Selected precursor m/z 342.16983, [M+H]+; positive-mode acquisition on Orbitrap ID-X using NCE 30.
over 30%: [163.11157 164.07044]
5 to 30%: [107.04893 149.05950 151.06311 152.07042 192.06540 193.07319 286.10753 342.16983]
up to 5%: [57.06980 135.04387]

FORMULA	C20H23NO4
GROUPS	amide; benzene ring
SMILES	CCC(C)c1ccc(OCC(=O)Nc2ccc3c(c2)OCCO3)cc1
